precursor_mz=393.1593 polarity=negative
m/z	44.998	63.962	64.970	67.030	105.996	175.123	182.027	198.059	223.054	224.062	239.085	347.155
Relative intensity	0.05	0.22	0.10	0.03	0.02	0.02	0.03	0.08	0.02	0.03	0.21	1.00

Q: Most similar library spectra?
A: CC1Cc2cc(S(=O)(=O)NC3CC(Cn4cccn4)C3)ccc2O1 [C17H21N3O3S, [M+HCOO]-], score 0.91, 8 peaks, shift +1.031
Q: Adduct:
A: [M+HCOO]-
Q: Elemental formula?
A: C17H24N4O2S
Q: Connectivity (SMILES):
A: Cc1ccc(S(=O)(=O)NC2CC(Cn3cccn3)C2)cc1N(C)C
Q: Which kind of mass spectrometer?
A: Orbitrap ID-X
Q: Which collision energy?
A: merged NCE 15/20/60
